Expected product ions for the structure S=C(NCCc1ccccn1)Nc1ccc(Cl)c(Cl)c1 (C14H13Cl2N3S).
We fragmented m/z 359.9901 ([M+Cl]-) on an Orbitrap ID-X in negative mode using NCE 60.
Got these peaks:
- Large: 57.9751 [CNS-]	159.9717 [C6H4Cl2N-]	184.9668
- Small: 123.9951 [C6H3ClN-]
